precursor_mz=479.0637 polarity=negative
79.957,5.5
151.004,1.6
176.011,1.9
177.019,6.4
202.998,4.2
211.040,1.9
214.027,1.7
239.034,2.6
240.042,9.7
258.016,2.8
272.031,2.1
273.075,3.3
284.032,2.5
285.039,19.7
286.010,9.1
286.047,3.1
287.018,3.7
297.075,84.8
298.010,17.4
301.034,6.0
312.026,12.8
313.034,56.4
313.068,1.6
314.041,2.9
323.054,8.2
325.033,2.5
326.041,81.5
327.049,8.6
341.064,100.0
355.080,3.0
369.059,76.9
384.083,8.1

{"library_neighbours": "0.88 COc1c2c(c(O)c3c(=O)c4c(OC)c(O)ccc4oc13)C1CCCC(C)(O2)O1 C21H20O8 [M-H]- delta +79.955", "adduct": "[M-H]-", "candidate_formulas": "C21H16F3N2O6P (+2.4 ppm), C21H20O11S (-3.4 ppm), C31H13FN2OS (-4.8 ppm); 256 CHNOPSFCl formulas within 5 ppm", "formula": "C21H20O11S", "fragments": "384.083 C20H16O8-, 369.059 C19H13O8-, 341.064 C18H13O7-, 323.054 C18H11O6-, 240.042 C14H8O4-", "diagnostic_ions": "79.957 = SO3 radical anion", "class": "1-benzopyrans", "smiles": "COc1c2c(c(O)c3c(=O)c4c(OC)c(OS(=O)(=O)O)ccc4oc13)C1CCCC(C)(O2)O1", "instrument": "Orbitrap ID-X", "collision_energy": "NCE 60%"}
